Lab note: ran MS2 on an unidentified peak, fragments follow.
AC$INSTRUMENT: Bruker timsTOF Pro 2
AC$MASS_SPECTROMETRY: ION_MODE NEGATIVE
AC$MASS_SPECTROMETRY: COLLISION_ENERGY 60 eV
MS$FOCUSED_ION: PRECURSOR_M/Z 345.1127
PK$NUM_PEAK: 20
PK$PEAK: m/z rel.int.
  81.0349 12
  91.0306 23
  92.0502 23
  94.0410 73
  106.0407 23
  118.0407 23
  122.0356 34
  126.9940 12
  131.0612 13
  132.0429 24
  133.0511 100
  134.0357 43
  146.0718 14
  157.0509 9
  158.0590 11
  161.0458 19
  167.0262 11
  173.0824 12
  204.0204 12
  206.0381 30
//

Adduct [M-H]- -> M = 345.1127 + 1.0073 = 346.1200 Da
Formula: C17H19ClN4O2, +0.9 ppm, RDBE 10 (one of 87 candidates at 10 ppm).
What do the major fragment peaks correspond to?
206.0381 C11H9ClNO-, loss of C6H9N3O
134.0357 C6H4N3O-, loss of C11H14ClNO
133.0511 C6H5N4-, loss of C11H13ClO2
122.0356 C5H4N3O-, loss of C12H14ClNO
118.0407 C6H4N3-, loss of C11H14ClNO2
106.0407 C5H4N3-, loss of C12H14ClNO2
94.0410 C4H4N3-, loss of C13H14ClNO2
92.0502 C6H6N-, loss of C11H12ClN3O2
91.0306 C5H3N2-, loss of C12H15ClN2O2
Observed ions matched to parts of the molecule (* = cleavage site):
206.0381 *CN(*)CC1=Cc2cc(Cl)ccc2OC1
133.0511 *C1CC(c2ncn[nH]2)N(*)C1
94.0410 *CC(*)c1ncn[nH]1
Everything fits COC1CC(c2ncn[nH]2)N(CC2=Cc3cc(Cl)ccc3OC2)C1, a C17H19ClN4O2 molecule.
